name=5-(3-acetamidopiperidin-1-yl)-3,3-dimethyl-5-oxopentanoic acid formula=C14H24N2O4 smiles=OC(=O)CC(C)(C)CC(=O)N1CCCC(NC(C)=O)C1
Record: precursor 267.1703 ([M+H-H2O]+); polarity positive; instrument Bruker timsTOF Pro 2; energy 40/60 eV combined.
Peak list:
**Mid [5 to 30%]** 178.144
**High [over 30%]** 84.082; 126.091; 127.087
